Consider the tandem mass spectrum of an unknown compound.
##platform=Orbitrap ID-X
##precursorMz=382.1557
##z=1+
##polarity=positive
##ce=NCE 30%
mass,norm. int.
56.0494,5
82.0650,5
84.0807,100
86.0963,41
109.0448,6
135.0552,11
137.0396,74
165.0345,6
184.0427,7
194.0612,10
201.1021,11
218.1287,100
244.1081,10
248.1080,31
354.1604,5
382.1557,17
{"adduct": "[M+H]+", "formula": "C21H20FN3O3", "smiles": "Fc1ccc2c(c1)CC(C(=O)N1CCC(n3c(=O)[nH]c4ccccc43)CC1)O2"}
